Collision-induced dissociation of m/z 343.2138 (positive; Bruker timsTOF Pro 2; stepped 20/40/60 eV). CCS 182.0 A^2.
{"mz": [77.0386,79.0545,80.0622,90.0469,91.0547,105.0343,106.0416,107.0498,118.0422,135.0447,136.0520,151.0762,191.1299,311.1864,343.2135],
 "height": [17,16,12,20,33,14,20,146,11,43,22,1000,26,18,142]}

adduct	[M+H]+
neutral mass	342.2056
formula	C19H26N4O2
fragments	151.0762 C9H11O2+, 135.0447 C8H7O2+, 107.0498 C7H7O+, 91.0547 C7H7+
diagnostic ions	107.0498 = hydroxybenzyl, 91.0547 = benzyl/tropylium
smiles	COc1ccc(CN2CCCC2c2ccc(N(C)C)nn2)cc1OC
